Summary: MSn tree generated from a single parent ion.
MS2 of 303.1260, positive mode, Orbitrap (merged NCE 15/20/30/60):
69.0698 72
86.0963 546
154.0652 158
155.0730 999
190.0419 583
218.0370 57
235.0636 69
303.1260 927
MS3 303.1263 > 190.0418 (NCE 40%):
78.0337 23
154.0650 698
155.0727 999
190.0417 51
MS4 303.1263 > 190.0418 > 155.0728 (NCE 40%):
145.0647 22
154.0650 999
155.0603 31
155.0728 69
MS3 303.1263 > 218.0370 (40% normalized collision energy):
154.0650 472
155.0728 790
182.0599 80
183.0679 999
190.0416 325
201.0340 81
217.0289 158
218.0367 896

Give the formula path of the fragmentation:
C17H20ClN2O+ -(C6H11NO)-> C11H9ClN+ -(Cl)-> C11H9N+
C17H20ClN2O+ -(C5H11N)-> C12H9ClNO+
Adduct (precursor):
[M+H]+
Top-ranked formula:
C17H19ClN2O
Please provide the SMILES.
O=C(Cc1cccn1-c1ccc(Cl)cc1)NC1CCCC1
